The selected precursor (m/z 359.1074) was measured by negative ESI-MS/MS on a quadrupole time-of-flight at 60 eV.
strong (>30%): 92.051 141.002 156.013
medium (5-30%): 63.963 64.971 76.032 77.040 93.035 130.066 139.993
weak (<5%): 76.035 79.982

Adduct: [M-H]-
Formula: C18H20N2O4S
Groups: carboxylic acid; tertiary amine; sulfonamide; benzene ring
Smiles: O=C(O)c1ccc(S(=O)(=O)NCCN2CCc3ccccc3C2)cc1
Name: 4-{[2-(1,2,3,4-tetrahydroisoquinolin-2-yl)ethyl]sulfamoyl}benzoic acid
